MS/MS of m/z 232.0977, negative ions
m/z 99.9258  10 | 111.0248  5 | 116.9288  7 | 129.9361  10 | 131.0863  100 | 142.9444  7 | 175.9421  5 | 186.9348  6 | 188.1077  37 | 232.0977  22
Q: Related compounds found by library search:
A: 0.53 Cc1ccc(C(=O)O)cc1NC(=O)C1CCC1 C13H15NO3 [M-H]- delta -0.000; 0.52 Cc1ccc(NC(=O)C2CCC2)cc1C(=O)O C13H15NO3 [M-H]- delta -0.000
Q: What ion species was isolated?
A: [M-H]-
Q: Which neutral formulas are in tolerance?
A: C11H17F2NS (0.0 ppm), C13H15NO3 (-0.9 ppm), C7H16N5O2P (+3.5 ppm), C6H15N7OS (-3.9 ppm), C8H15F4NO2 (+4.7 ppm); 6 CHNOPSFCl formulas within 5 ppm
Q: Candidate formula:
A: C13H15NO3
Q: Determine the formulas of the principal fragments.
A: 188.1077 C12H14NO-; 131.0863 C10H11-
Q: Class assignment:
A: Organoheterocyclic compounds > Piperidines
Q: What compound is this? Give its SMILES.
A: OC(=O)C1CCC(=O)N(C)C1c1ccccc1
Q: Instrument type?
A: Orbitrap ID-X
Q: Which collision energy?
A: NCE 30%
